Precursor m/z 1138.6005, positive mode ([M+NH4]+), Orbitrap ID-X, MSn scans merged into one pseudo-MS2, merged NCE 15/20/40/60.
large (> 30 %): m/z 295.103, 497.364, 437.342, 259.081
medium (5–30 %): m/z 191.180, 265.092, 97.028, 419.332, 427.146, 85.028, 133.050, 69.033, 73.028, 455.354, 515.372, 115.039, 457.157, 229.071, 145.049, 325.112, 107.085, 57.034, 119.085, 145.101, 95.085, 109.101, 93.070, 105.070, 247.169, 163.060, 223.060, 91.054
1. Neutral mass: 1120.5666
2. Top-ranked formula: C54H88O24
3. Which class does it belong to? Triterpenoids
4. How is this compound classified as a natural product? Terpenoids / Triterpenoids / Oleanane triterpenoids
5. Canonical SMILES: CC12CC(O)C34C(O)OC1(CCC1C5(C)CCC(OC6OCC(OC7OC(CO)C(O)C(O)C7OC7OCC(O)C(O)C7O)C(O)C6OC6OC(CO)C(O)C(O)C6O)C(C)(C)C5CCC12C)C3CC(C)(C)CC4OC(C)=O
